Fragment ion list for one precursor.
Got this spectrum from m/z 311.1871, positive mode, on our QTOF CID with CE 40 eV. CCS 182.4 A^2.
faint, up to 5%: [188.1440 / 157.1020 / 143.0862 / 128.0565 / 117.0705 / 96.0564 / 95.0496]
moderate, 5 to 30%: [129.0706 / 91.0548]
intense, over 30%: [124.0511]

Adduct [M+H]+ -> M = 311.1871 - 1.0073 = 310.1798 Da
Taking C18H22N4O from the 23 candidates at 10 ppm (+1.5 ppm error, RDBE 10).
Interpreting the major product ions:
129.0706 C10H9+, loss of C8H14N4O
124.0511 C5H6N3O+, loss of C13H17N
96.0564 C4H6N3+, loss of C14H17NO
91.0548 C7H7+, loss of C11H16N4O; benzyl/tropylium
Matched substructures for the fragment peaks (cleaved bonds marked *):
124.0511 *C(=O)Nc1ccnn1C
96.0564 *Nc1ccnn1C
91.0548 *C(*)c1ccccc1
Structure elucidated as Cn1nccc1NC(=O)N1CC(c2ccccc2)C2(CCC2)C1; its formula is C18H22N4O.
